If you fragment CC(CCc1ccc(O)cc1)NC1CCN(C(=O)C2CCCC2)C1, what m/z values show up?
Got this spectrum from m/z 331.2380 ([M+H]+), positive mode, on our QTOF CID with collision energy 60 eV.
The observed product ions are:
MAJOR [30-100%]	107.049 [C7H7O+]
MODERATE [5-30%]	69.070 [C5H9+] / 70.065 [C4H8N+] / 77.038 [C6H5+] / 87.091 [C4H11N2+]
MINOR [0-5%]	79.054 [C6H7+]
CCS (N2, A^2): 178.1
